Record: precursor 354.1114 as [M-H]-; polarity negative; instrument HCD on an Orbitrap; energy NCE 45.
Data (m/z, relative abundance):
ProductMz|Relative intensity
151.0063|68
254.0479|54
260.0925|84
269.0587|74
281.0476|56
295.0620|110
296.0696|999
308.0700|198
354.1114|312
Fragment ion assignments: 308.0700 C16H11ClN5-; 296.0696 C15H11ClN5-. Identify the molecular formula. C18H18ClN5O. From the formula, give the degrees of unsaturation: 12. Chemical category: Benzenoids > Benzene and substituted derivatives > Aniline and substituted anilines. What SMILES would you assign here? OCCCNc1cc(-c2ccnc(Nc3cccc(Cl)c3)n2)ccn1.
